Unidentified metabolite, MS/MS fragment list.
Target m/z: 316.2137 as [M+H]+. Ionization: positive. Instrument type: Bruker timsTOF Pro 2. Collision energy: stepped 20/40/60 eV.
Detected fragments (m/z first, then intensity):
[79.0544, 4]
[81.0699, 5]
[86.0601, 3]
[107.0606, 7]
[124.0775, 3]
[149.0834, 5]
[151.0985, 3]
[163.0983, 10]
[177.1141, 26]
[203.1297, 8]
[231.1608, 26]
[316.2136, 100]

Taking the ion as [M+H]+, the neutral mass is 316.2137 - 1.0073 = 315.2064 Da.
For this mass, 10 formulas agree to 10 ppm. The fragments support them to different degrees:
C17H25N5O +1.6 ppm, 100%
C15H30N3O2P -3.6 ppm, 100%
C16H30ClN3O -4.2 ppm, 93%
Coverage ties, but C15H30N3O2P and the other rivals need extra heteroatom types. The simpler C17H25N5O is right (+1.6 ppm; RDBE 8).
Product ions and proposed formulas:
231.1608 C13H19N4+, loss of C4H7NO
203.1297 C11H15N4+, loss of C6H11NO
177.1141 C9H13N4+, loss of C8H13NO
163.0983 C8H11N4+, loss of C9H15NO
151.0985 C7H11N4+, loss of C10H15NO
149.0834 C7H9N4+, loss of C10H17NO
81.0699 C6H9+, loss of C11H17N5O
79.0544 C6H7+, loss of C11H19N5O
Annotation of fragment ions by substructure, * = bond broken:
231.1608 *C1CCCN(c2cc(NC3CC3)ncn2)CC1
151.0985 *N(*)c1cc(NC2CC2)ncn1
149.0834 *N(*)c1cc(NC2CC2)ncn1
Solution: 1-{1-[6-(cyclopropylamino)pyrimidin-4-yl]azepan-4-yl}pyrrolidin-2-one (C17H25N5O), SMILES O=C1CCCN1C1CCCN(c2cc(NC3CC3)ncn2)CC1.
Stereochemistry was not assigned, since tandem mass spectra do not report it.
